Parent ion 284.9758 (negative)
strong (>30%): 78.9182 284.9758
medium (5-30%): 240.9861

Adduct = [M-H]-
Formula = C11H11BrO4
Neutral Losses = CO2 (carbon dioxide) to 240.9861
Diagnostic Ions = 78.9182 = bromide
Smiles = C(CC(=O)O)(CC(=O)O)c1ccccc1Br
Instrument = Orbitrap ID-X
Collision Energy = NCE 20
